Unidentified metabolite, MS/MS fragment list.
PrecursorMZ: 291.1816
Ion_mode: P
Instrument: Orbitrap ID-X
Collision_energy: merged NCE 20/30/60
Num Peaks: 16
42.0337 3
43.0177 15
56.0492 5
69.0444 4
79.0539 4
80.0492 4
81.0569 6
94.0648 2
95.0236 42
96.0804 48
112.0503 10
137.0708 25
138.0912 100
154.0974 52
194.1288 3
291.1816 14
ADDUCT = [M+H]+
NEUTRAL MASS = 290.1743
PRECURSOR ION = C15H23N4O2+
FRAGMENTS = 154.0974 C7H12N3O+, 138.0912 C8H12NO+, 137.0708 C7H9N2O+, 96.0804 C6H10N+, 95.0236 C4H3N2O+
FORMULA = C15H22N4O2
RDBE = 7
GROUPS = amide; pyrazole
SMILES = Cc1noc(C)c1C(C)(C)NC(=O)c1cnn(C(C)C)c1
